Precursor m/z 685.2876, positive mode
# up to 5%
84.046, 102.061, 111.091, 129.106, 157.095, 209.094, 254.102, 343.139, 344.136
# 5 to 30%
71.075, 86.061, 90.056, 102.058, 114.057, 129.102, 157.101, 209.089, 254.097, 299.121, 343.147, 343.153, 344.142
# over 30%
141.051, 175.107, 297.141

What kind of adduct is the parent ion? [2M+H]+
Formula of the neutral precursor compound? C16H20F2N2O4
Best-matching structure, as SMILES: O=C(CCc1cc(F)ccc1F)N1CC(O)C(N(C)CC(=O)O)C1
Instrument: Bruker timsTOF Pro 2
Which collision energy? 60 eV
CCS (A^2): 239.0
